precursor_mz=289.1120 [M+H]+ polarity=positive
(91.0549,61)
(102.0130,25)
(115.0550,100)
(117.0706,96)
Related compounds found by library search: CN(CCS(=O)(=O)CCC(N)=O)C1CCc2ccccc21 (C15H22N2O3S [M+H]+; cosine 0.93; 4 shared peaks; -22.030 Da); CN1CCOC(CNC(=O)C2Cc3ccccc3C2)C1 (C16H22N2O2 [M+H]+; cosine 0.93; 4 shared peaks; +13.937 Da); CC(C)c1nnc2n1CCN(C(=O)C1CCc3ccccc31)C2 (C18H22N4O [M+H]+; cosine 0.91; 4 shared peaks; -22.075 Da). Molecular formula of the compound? C14H16N4OS. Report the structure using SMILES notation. CN(CC(=O)Nc1nncs1)C1CCc2ccccc21. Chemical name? 2-[(2,3-dihydro-1H-inden-1-yl)(methyl)amino]-N-(1,3,4-thiadiazol-2-yl)acetamide. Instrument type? Bruker timsTOF Pro 2. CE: 60 eV. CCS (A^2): 164.9.
